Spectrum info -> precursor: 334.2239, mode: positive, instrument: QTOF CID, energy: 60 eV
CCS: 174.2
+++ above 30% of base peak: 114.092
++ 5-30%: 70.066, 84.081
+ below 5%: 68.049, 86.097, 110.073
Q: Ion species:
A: [M+H]+
Q: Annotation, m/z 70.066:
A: C4H8N+
Q: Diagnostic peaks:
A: 84.081 = tetrahydropyridinium (piperidine type)
Q: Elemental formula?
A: C17H27N5O2
Q: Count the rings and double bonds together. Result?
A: 7
Q: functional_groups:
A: amide; tertiary amine; aniline nitrogen; piperidine; morpholine
Q: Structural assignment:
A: C1CN(C(C)C(=O)N2CCC(Nc3ccc(C)nn3)CC2)CCO1
